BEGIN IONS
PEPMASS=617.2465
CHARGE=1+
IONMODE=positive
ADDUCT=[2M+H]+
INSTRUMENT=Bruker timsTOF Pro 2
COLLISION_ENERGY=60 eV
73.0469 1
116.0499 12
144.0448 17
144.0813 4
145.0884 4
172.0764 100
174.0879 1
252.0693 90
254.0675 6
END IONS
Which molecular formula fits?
C15H20N2O3S
Assign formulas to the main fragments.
252.0693 C12H14NO3S+, 172.0764 C11H10NO+, 144.0813 C10H10N+, 144.0448 C9H6NO+, 116.0499 C8H6N+
Structure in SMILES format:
CS(=O)(=O)N(Cc1ccc(C(=O)NC2CC2)cc1)C1CC1
